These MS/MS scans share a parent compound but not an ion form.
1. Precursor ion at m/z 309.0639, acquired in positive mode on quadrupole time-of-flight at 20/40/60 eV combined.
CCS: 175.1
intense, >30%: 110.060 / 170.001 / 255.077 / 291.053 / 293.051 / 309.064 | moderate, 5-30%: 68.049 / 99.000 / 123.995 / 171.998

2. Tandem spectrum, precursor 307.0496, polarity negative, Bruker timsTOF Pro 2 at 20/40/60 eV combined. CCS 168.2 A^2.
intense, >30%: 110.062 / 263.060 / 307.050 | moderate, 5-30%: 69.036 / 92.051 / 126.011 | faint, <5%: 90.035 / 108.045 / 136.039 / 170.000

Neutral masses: 308.0566 from 309.0639 as [M+H]+, 308.0569 from 307.0496 as [M-H]-.
formula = C14H13ClN2O4
fragments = from the [M-H]- precursor, 263.060 C13H12ClN2O2-; 126.011 C6H5ClN-; 110.062 C6H8NO-; 92.051 C6H6N-; 90.035 C6H4N-
smiles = o1nc(C)c(CC(=O)Nc2cc(C(=O)O)ccc2Cl)c1C
